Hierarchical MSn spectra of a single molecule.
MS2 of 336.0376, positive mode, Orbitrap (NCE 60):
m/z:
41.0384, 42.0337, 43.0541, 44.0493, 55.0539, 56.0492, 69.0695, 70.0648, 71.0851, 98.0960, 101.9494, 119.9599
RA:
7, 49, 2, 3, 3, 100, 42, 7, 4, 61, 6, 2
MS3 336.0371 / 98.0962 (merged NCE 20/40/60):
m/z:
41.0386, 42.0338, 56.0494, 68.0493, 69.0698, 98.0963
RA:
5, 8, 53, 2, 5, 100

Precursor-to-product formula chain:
C11H19BrN3O2S+, minus C5H7BrN2O2S gives C6H12N+
1. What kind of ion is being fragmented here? [M+H]+
2. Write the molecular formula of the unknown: C11H18BrN3O2S
3. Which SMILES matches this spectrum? CC1CCN(S(=O)(=O)n2nc(C)c(Br)c2C)CC1
